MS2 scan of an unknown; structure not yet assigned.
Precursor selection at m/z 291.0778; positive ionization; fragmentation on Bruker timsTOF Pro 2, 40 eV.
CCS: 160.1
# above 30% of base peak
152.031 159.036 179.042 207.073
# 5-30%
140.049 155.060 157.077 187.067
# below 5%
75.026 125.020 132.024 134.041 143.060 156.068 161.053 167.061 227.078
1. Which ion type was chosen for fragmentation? [M+H]+
2. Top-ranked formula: C12H13F3N2OS
3. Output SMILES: CC(CNc1cc(C#N)ccc1C(F)(F)F)S(C)=O
